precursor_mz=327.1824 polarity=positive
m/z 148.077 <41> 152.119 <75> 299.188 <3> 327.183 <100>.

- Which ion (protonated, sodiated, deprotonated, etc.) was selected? [M+H]+
- Neutral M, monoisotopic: 326.1743
- Give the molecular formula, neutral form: C18H22N4O2
- MS2 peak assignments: 299.188 C17H23N4O+, 152.119 C8H14N3+, 148.077 C9H10NO+
- Annotated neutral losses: CO (carbon monoxide) to 299.188
- Putative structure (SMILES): CCn1nc(NC(=O)C2NCCOc3ccccc32)cc1C1CC1
- Instrument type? Bruker timsTOF Pro 2
- Energy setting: 20 eV
- CCS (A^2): 180.6
